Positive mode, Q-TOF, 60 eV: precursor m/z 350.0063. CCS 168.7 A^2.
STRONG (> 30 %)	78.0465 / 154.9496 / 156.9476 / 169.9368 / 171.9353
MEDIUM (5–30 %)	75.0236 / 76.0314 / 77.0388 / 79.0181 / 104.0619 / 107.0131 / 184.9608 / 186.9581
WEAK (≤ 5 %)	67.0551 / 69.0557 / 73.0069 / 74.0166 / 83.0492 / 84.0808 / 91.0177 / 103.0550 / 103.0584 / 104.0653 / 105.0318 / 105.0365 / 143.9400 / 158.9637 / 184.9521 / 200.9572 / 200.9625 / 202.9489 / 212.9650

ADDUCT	[M+H]+
NEUTRAL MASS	348.9983
PRECURSOR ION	C12H17BrNO4S+
FRAGMENTS	184.9608 C7H6BrO+; 169.9368 C6H3BrO+; 154.9496 C6H4Br+; 105.0318 C7H5O+; 78.0465 C6H6+; 77.0388 C6H5+; 76.0314 C6H4+; 75.0236 C6H3+
DIAGNOSTIC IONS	77.0388 = phenyl
FORMULA	C12H16BrNO4S
RDBE	5
GROUPS	methoxy; sulfonamide; benzene ring; aryl bromide
SMILES	COc1ccc(S(=O)(=O)NCC2CCCO2)cc1Br
